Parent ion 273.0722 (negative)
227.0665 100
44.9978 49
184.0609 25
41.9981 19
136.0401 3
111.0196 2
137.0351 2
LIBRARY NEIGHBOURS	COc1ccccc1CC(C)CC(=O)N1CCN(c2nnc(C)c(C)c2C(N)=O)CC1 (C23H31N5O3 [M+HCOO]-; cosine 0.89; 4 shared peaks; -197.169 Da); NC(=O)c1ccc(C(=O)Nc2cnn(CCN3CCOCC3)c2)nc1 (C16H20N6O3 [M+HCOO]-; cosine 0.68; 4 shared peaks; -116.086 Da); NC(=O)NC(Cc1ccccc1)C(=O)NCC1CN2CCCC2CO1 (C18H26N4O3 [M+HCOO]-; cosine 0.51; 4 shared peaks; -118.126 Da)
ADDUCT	[M+HCOO]-
NEUTRAL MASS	228.0746
CANDIDATE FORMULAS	C7H14F2N2O2S (-1.8 ppm), C9H12N2O5 (-2.7 ppm), C8H18FO2PS (-4.0 ppm), C9H18ClFOS (-4.8 ppm); 9 CHNOPSFCl formulas within 5 ppm
FORMULA	C9H12N2O5
DIAGNOSTIC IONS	41.9981 = cyanate
CLASS	Nucleosides, nucleotides, and analogues > Pyrimidine nucleosides > Pyrimidine 2-deoxyribonucleosides
NP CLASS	Carbohydrates / Nucleosides
SMILES	C1(O)CC(n2ccc(=O)[nH]c2=O)OC1CO
NAME	2'-DEOXYURIDINE
INSTRUMENT	Orbitrap ID-X
COLLISION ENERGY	20% (normalized)
